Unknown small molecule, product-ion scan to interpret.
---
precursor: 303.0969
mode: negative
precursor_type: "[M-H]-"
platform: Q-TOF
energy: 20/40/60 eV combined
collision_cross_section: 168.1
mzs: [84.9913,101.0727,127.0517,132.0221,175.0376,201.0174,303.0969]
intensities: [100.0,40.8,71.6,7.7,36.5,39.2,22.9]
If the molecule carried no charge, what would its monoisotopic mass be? 304.1035. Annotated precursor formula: C13H14F3N2O3-. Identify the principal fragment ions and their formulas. 201.0174 C9H4F3O2-, 175.0376 C8H6F3O-, 127.0517 C5H7N2O2-, 101.0727 C4H9N2O-, 84.9913 CF3O-. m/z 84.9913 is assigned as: CF3O-. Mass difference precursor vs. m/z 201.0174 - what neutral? C4H10N2O. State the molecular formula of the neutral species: C13H15F3N2O3. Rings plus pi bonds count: 6. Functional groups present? amide, benzene ring, trifluoromethyl. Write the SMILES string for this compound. CC(C)(NC(=O)Cc1ccc(OC(F)(F)F)cc1)C(N)=O.
